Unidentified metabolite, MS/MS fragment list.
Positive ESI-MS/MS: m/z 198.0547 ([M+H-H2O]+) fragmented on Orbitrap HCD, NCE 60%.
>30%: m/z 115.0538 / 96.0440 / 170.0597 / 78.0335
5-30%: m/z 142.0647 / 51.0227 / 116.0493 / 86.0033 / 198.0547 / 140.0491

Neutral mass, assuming [M+H-H2O]+: 198.0547 + 17.0033 = 215.0580 Da.
Filtering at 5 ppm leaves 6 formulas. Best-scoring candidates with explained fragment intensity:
C12H9NO3 -1.2 ppm, 98%
C7H10ClN5O +2.8 ppm, 18%
C6H10N5O2P +3.6 ppm, 47%
C7H9F4NO2 +4.9 ppm, 32%
Anyone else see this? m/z 142.0647 fits C10H8N+ from C12H9NO3 but nothing from C6H10N5O2P.
C12H9NO3 accounts for the largest share of fragment intensity and is selected (-1.2 ppm, RDBE 9).
The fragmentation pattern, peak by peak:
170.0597 C11H8NO+, loss of carbon monoxide (CO)
142.0647 C10H8N+, loss of C2O2
140.0491 C10H6N+, loss of C2H2O2
96.0440 C5H6NO+, loss of C7H2O
78.0335 C5H4N+, loss of C7H4O2
Proposed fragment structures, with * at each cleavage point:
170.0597 *c1ccccc1Oc1ccccn1
96.0440 *Oc1ccccn1
78.0335 *c1ccccn1
The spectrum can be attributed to 2-(pyridin-2-yloxy)benzoic acid, C12H9NO3, O=C(O)c1ccccc1Oc1ccccn1.
